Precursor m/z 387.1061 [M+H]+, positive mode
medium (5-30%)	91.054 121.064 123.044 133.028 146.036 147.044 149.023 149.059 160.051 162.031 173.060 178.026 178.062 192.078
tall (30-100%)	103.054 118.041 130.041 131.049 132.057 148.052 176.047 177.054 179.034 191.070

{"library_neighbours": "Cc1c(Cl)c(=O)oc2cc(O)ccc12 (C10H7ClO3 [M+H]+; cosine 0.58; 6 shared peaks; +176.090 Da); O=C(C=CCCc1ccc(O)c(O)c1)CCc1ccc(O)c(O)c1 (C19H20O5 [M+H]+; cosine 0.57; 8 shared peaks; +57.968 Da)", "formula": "C20H18O8", "fragments": "176.047 C10H8O3+; 132.057 C9H8O+; 131.049 C9H7O+; 118.041 C8H6O+; 103.054 C8H7+", "class": "Lignans, neolignans and related compounds > Coumarinolignans", "name": "Moluccanin", "smiles": "COc1cc(C2Oc3cc4oc(=O)ccc4cc3OC2CO)cc(OC)c1O", "reported_from": "Aleurites moluccanus", "instrument": "Orbitrap ID-X", "collision_energy": "NCE 60"}
